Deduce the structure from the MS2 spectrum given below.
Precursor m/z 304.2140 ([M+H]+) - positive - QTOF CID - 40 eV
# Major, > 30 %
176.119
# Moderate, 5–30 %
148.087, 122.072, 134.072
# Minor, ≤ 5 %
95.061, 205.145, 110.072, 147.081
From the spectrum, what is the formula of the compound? C16H25N5O. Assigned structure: Cc1ccc(N2CCCC(NCC(=O)NCC3CC3)C2)nn1.
